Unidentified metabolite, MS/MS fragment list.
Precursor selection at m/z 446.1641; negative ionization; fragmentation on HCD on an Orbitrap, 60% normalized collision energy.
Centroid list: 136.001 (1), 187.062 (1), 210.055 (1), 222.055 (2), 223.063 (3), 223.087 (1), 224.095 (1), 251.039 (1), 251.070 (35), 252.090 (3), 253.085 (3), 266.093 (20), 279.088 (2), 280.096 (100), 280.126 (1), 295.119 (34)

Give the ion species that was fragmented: [M-H]-. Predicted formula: C24H22FN5O3. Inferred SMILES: COc1ccc(-c2cc3nc4c(c(=O)n3[nH]2)CN(C(=O)NCc2cccc(F)c2)CC4)cc1.
